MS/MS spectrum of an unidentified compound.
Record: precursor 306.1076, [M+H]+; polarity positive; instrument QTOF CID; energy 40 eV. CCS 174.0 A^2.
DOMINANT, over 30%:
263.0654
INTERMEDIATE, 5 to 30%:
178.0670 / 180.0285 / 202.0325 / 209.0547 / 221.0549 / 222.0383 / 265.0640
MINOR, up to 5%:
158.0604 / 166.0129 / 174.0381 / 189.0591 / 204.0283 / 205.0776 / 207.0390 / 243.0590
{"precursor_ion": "C15H17FN3OS+", "fragments": "263.0654 C13H12FN2OS+; 221.0549 C11H10FN2S+", "formula": "C15H16FN3OS", "rdbe": "9", "smiles": "c1(-c2csc(CCNC)n2)cc2c(cc1F)NC(=O)CC2"}
